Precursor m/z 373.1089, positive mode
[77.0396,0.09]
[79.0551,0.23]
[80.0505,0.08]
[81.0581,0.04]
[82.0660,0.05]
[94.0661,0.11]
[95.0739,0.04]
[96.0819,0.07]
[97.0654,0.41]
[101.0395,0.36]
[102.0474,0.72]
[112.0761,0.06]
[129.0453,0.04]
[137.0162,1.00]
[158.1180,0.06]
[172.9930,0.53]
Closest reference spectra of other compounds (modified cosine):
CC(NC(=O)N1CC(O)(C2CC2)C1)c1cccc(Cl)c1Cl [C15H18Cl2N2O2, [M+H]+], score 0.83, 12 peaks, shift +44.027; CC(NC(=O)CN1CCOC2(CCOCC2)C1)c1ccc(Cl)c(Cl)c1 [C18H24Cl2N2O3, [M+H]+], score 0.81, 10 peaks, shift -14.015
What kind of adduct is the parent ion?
[M+H]+
Possible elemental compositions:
C9H21F4N4O3PS (+2.2 ppm), C17H22Cl2N2O3 (+2.4 ppm), C12H19ClF6N2O2 (-6.2 ppm); 138 CHNOPSFCl formulas within 10 ppm
What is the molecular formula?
C17H22Cl2N2O3
Q: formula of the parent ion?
C17H23Cl2N2O3+
Fragment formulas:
172.9930 C8H7Cl2+, 137.0162 C8H6Cl+, 102.0474 C8H6+
What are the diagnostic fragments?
77.0396 = phenyl
Substructures:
urea; benzene ring; morpholine; aryl chloride
Any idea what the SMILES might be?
CC(NC(=O)N1CCOC2(CCOCC2)C1)c1cc(Cl)ccc1Cl
Instrument:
Bruker timsTOF Pro 2
Which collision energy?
60 eV
Collision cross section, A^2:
185.4
